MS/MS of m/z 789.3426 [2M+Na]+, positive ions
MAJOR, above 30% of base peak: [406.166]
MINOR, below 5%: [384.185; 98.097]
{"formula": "C20H22FN5O2", "smiles": "Cn1cc(-c2nc(C3CCCCCN3C(=O)Cc3cccc(F)c3)no2)cn1", "name": "2-(3-fluorophenyl)-1-{2-[5-(1-methyl-1H-pyrazol-4-yl)-1,2,4-oxadiazol-3-yl]azepan-1-yl}ethan-1-one", "instrument": "Bruker timsTOF Pro 2", "collision_energy": "40 eV", "ccs": "270.9"}
